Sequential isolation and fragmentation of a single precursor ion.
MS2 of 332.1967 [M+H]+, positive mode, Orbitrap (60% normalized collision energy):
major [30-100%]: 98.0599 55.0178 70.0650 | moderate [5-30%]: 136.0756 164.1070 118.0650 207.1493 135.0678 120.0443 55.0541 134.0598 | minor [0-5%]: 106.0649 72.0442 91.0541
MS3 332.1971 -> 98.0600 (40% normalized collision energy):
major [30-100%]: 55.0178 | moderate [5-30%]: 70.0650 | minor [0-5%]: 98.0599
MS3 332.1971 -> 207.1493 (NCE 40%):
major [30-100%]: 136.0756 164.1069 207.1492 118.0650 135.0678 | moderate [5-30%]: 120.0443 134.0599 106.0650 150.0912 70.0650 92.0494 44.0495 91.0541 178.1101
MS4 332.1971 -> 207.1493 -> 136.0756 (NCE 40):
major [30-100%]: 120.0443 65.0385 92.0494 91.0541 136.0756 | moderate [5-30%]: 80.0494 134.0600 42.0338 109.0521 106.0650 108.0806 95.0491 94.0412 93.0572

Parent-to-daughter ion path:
C18H26N3O3+ -(C13H18N2O2)-> C5H8NO+
C18H26N3O3+ -(C6H7NO2)-> C12H19N2O+ -(C4H9N)-> C8H10NO+
{"formula": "C18H25N3O3", "smiles": "CCOc1ccccc1N1CCN(C(=O)C2CCCC(=O)N2)CC1"}
